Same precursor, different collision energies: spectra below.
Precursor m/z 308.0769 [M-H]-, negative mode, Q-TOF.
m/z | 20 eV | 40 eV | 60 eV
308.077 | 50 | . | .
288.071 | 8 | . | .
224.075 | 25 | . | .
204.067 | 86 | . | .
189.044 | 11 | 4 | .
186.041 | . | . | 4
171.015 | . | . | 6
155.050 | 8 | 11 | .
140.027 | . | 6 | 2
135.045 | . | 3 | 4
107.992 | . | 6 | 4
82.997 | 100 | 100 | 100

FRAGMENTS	204.067 C11H10NO3-; 189.044 C10H7NO3-
FORMULA	C15H16FNO3S
SMILES	c1(OC)cc(C(C)NC(=O)c2cccs2)c(F)cc1OC
